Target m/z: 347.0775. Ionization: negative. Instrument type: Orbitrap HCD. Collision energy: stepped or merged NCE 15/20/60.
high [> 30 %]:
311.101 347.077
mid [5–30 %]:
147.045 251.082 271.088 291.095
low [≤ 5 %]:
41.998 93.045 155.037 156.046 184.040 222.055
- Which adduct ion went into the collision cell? [M+Cl]-
- Monoisotopic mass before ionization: 312.1086
- Determine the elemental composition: C15H15F3N2O2
- Annotated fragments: 311.101 C15H14F3N2O2-, 291.095 C15H13F2N2O2-, 271.088 C15H12FN2O2-, 156.046 C10H6NO-, 147.045 C9H7O2-, 93.045 C5H5N2-, 41.998 CNO-
- Hallmark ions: 41.998 = cyanate
- What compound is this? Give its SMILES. N#CCCCNC(=O)C1Cc2ccccc2OC1C(F)(F)F
